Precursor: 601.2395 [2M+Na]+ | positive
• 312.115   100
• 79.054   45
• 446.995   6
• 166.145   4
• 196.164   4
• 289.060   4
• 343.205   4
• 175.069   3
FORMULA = C15H19N3OS
FRAGMENTS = 312.115 C15H19N3NaOS+; 79.054 C6H7+
SMILES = CCCCc1nnc(NCc2ccc3c(c2)CCO3)s1
INSTRUMENT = Bruker timsTOF Pro 2
COLLISION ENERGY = 60 eV
CCS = 236.3
